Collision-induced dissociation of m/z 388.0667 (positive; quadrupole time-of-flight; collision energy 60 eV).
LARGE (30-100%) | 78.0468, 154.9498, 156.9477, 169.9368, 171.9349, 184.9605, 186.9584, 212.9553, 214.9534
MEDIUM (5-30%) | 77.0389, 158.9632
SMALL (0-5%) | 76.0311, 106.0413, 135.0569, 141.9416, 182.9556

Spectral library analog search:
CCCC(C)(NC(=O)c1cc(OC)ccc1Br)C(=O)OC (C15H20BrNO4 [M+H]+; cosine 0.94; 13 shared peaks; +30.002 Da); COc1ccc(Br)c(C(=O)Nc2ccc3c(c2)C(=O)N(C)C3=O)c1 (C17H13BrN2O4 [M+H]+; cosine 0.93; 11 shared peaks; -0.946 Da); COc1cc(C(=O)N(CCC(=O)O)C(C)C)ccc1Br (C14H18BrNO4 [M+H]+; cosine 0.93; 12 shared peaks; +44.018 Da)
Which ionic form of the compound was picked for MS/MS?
[M+H]+
What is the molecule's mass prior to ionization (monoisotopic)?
387.0582
Formula:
C18H18BrN3O2
Top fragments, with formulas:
184.9605 C7H6BrO+; 154.9498 C6H4Br+; 78.0468 C6H6+
Functional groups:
amide; methoxy; benzene ring; imidazole; aryl bromide
Suggested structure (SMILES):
CCCn1c(NC(=O)c2cc(OC)ccc2Br)nc2ccccc21
